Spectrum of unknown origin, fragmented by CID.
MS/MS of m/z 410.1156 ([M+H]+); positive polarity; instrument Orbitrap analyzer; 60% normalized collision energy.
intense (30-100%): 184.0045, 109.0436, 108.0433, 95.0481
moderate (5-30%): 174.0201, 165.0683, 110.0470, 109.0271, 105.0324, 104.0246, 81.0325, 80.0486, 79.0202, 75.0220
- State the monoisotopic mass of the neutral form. 409.1096
- State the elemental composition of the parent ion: C21H20N3O4S+
- Propose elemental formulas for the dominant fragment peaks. 108.0433 C6H6NO+, 95.0481 C6H7O+, 81.0325 C5H5O+, 80.0486 C5H6N+, 75.0220 C6H3+
- From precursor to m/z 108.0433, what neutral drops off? C15H14N2O3S
- Formula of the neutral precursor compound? C21H19N3O4S
- DBE: 14
- Best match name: N-[(5-METHYLFURAN-2-YL)METHYL]-3-[3-(4-METHYLPHENYL)-1,2,4-OXADIAZOL-5-YL]BENZENE-1-SULFONAMIDE
- Top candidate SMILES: Cc1ccc(-c2noc(-c3cccc(S(=O)(=O)NCc4ccc(C)o4)c3)n2)cc1
